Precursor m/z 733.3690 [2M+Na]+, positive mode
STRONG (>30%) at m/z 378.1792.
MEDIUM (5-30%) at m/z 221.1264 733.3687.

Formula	C20H25N3O3
Smiles	C1CCN(C(=O)C2CC(OC)CN2C(=O)c2cc3ccc(C)cc3[nH]2)C1
Instrument	Bruker timsTOF Pro 2
Collision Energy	stepped 20/40/60 eV
Ccs	257.8
